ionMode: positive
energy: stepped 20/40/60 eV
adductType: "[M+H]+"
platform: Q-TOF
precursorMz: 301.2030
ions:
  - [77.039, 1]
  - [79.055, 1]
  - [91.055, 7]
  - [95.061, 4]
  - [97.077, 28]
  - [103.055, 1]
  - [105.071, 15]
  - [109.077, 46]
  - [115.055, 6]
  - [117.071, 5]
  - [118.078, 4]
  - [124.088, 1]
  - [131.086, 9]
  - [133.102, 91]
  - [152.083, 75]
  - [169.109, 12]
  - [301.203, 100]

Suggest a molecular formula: C17H24N4O. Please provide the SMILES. Cc1cc(CNC(=O)NC(C)c2cccc(C)c2C)n(C)n1.
